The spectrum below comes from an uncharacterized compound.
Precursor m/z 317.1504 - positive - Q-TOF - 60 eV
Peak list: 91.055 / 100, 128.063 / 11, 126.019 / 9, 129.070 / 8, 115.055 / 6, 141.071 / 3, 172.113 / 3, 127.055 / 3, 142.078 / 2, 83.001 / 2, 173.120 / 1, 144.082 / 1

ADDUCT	[M+H]+
FORMULA	C17H20N2O4
SMILES	COc1cc(C(=O)N2CCCC(CO)(c3ccccc3)C2)on1
